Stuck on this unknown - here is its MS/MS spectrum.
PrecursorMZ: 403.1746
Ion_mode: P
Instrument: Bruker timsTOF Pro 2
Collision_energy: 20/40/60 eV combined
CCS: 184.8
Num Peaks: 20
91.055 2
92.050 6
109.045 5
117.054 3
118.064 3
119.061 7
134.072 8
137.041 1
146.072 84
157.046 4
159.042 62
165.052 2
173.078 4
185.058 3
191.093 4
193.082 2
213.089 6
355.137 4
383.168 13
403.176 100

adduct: [M+H]+
neutral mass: 402.1667
precursor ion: C21H22F3N4O+
fragments: 383.168 C21H21F2N4O+, 355.137 C19H17F2N4O+, 213.089 C12H12F3+, 159.042 C8H6F3+, 146.072 C8H8N3+
neutral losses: FH (hydrogen fluoride) to 383.168
formula: C21H21F3N4O
groups: amide, benzene ring, pyridine, pyrazole, trifluoromethyl
smiles: Cc1cnc2c(cnn2CC(=O)NCC2(c3cccc(C(F)(F)F)c3)CCC2)c1
